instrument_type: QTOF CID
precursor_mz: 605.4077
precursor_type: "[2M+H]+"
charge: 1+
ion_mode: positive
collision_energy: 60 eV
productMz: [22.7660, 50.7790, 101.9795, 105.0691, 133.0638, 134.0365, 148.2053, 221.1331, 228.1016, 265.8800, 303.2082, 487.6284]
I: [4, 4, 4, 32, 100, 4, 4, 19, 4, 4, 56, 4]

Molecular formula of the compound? C18H26N2O2. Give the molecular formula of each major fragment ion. 303.2082 C18H27N2O2+, 228.1016 C14H14NO2+, 133.0638 C9H9O+, 105.0691 C8H9+. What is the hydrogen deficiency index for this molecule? 7. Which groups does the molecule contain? amide, tertiary amine, benzene ring, piperazine. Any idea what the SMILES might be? Cc1cc(C)ccc1C(=O)N1CCN(C2CCOCC2)CC1.
